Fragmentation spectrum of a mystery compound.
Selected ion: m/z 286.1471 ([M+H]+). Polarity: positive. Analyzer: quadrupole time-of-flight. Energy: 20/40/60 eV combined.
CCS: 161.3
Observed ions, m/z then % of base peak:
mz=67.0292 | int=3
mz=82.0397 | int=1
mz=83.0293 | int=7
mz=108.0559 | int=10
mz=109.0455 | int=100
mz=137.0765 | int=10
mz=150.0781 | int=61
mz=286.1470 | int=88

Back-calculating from [M+H]+, 286.1471 - 1.0073 yields a neutral mass of 285.1398 Da.
For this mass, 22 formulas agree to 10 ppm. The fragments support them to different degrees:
C12H17F2N5O -1.0 ppm, 99%
C15H16FN5 +3.0 ppm, 99%
C14H21ClFN3 -3.4 ppm, 68%
C12H20FN5S -8.8 ppm, 99%
Result: C15H16FN5 (+3.0 ppm, RDBE 10). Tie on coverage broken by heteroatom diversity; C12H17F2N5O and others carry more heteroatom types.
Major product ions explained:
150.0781 C6H8N5+, loss of C9H9F
137.0765 C9H10F+, loss of C6H7N5
109.0455 C7H6F+, loss of C8H11N5; fluorobenzyl
These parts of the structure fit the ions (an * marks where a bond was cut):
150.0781 *Nc1cc(C)nc2ncnn12
137.0765 *C(C)Cc1ccc(F)cc1
109.0455 *Cc1ccc(F)cc1
Compound: Cc1cc(NC(C)Cc2ccc(F)cc2)n2ncnc2n1; Formula: C15H16FN5
FYI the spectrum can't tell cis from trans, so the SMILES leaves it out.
